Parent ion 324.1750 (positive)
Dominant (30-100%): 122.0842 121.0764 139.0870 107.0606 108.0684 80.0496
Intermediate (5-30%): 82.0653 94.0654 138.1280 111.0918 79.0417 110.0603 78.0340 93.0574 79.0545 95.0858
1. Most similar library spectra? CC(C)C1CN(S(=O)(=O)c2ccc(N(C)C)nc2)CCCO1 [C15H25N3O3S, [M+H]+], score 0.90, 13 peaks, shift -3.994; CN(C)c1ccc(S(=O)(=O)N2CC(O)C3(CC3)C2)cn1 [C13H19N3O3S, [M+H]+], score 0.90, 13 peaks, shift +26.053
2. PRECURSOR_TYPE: [M+H]+
3. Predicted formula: C16H25N3O2S
4. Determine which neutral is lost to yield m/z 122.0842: C9H16NO2S
5. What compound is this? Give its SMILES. CN(C)c1ccc(S(=O)(=O)N2CCCC3(CCCC3)C2)cn1
6. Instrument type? Bruker timsTOF Pro 2
7. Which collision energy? 60 eV
8. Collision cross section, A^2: 182.2
